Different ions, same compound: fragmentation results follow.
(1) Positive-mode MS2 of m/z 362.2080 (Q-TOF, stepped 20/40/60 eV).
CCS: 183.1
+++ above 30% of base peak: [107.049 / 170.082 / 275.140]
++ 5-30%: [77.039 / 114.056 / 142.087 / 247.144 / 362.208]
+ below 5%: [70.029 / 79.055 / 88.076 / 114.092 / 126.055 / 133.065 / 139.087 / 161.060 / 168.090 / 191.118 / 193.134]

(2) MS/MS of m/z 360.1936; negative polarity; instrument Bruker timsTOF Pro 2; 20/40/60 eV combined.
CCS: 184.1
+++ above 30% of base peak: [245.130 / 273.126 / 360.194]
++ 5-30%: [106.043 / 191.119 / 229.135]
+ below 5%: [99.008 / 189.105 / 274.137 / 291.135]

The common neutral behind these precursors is 361.2007 from 362.2080 as [M+H]+, 361.2009 from 360.1936 as [M-H]-.
What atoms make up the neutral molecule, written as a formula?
C19H27N3O4
Fragmentation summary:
from the [M+H]+ precursor, 275.140 C15H19N2O3+; 247.144 C14H19N2O2+; 170.082 C8H12NO3+; 142.087 C7H12NO2+; 107.049 C7H7O+
Structure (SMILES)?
O=C(CCC(=O)N1CCN(Cc2cccc(O)c2)CC1)N1CCOCC1
Chemical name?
1-{4-[(3-hydroxyphenyl)methyl]piperazin-1-yl}-4-(morpholin-4-yl)butane-1,4-dione
